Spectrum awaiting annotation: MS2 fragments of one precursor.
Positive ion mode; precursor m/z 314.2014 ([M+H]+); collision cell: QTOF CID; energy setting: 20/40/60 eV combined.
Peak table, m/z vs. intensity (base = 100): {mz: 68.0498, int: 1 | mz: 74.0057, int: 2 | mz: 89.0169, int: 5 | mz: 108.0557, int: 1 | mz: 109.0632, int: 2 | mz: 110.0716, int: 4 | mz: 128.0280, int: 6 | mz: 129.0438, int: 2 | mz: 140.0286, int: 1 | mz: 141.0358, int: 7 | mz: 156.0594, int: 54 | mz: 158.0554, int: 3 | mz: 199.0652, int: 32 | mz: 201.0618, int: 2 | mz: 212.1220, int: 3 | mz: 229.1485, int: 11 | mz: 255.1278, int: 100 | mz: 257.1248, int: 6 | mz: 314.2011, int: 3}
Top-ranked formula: C14H27N5OS
What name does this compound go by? 1-{3-[4-(2-methylpropyl)-5-(methylsulfanyl)-4H-1,2,4-triazol-3-yl]propyl}-3-(propan-2-yl)urea
Proposed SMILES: CSc1nnc(CCCNC(=O)NC(C)C)n1CC(C)C
